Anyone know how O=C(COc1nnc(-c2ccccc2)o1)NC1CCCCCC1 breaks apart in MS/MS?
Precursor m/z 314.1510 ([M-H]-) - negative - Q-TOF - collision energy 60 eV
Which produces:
+++ [>30%]: 102.0357, 97.0045 [C3HN2O2-]. ++ [5-30%]: 195.1134, 194.1075, 77.0400 [C6H5-]. + [<5%]: 120.0540, 120.0454.
